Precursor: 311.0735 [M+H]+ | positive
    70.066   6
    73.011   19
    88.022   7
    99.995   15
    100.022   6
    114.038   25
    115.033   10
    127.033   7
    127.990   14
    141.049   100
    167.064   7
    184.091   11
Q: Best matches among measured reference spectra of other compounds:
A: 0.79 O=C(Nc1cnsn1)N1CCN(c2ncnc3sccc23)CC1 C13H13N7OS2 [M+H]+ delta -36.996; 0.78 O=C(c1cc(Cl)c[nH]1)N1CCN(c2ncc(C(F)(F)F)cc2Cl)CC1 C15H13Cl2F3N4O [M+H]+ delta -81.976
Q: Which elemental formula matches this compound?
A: C13H15ClN4OS
Q: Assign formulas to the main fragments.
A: 184.091 C8H14N3S+, 167.064 C8H11N2S+, 141.049 C6H9N2S+, 127.990 C5H3ClNO+, 127.033 C5H7N2S+, 115.033 C4H7N2S+, 99.995 C4H3ClN+, 70.066 C4H8N+
Q: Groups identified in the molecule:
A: amide, piperazine, thiazole, aryl chloride
Q: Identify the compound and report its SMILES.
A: c1[nH]c(C(=O)N2CCN(c3nc(C)cs3)CC2)cc1Cl
Q: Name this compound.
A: 1-(4-chloro-1H-pyrrole-2-carbonyl)-4-(4-methyl-1,3-thiazol-2-yl)piperazine
Q: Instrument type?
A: Bruker timsTOF Pro 2
Q: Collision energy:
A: 60 eV
Q: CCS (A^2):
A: 174.2
